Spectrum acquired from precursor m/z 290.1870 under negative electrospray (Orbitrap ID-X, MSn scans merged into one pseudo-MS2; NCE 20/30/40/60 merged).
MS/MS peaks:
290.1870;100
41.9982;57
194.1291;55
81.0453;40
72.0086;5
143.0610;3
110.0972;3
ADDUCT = [M-H]-
CANDIDATE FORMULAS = C16H25N3O2 (-1.4 ppm), C11H26ClN7 (+1.6 ppm), C9H25N9S (-3.7 ppm), C9H22FN9O (+3.9 ppm)
FORMULA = C16H25N3O2
SMILES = CCC(CC)n1nc(C)cc1C(=O)NC1C=CC(CO)C1
